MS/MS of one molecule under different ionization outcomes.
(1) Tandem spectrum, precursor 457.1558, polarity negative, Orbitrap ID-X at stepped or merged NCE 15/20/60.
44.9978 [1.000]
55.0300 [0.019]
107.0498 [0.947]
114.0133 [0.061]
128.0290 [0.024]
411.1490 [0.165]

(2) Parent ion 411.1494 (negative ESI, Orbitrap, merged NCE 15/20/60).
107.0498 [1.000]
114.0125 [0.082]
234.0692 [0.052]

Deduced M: 412.1576 from 457.1558 as [M+HCOO]-, 412.1567 from 411.1494 as [M-H]-.
1. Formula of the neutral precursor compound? C21H24N4O3S
2. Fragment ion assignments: from the [M-H]- precursor, 114.0125 C3H4N3S-; 107.0498 C7H7O-
3. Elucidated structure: n1nc(COc2ccccc2C)n(C)c1SCC(=O)NCc1ccc(OC)cc1
